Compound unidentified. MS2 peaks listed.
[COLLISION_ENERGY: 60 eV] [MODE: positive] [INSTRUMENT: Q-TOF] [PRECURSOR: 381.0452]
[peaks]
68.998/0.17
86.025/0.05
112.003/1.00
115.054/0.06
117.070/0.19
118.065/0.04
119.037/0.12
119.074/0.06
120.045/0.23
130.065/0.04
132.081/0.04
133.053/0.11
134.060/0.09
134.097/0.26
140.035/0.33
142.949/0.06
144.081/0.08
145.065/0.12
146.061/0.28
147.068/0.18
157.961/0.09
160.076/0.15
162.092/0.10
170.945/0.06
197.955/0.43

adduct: [M+H]+
neutral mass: 380.0372
precursor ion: C16H18BrN2O4+
formula: C16H17BrN2O4
rdbe: 9
smiles: c1c(Br)ccc2c1OC(C)(C)CN2C(=O)c1cc(OCC)no1
